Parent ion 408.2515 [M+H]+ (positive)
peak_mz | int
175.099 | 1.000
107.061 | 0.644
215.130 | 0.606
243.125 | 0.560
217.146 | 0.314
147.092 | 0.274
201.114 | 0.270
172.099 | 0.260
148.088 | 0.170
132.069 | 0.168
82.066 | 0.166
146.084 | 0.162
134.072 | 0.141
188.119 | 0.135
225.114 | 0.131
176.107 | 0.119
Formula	C22H29N7O
Smiles	Cc1cc(C)nc(-n2cc(C(=O)Nc3cc(C4CCCCC4)[nH]n3)c(C(C)C)n2)n1
Name	N-(5-cyclohexyl-1H-pyrazol-3-yl)-1-(4,6-dimethylpyrimidin-2-yl)-3-(propan-2-yl)-1H-pyrazole-4-carboxamide
Instrument	Bruker timsTOF Pro 2
Collision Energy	60 eV
Ccs	219.4
